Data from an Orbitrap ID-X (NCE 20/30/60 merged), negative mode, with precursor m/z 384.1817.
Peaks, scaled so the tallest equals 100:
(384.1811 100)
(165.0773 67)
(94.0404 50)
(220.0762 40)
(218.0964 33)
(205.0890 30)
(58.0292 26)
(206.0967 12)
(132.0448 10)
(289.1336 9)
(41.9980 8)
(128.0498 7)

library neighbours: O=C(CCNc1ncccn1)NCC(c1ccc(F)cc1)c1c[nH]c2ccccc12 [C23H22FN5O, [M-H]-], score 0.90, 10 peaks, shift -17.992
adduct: [M-H]-
formula: C23H23N5O
diagnostic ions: 41.9980 = cyanate
groups: amide; benzene ring; indole; pyrimidine
smiles: O=C(CCNc1ncccn1)NCC(c1ccccc1)c1c[nH]c2ccccc12
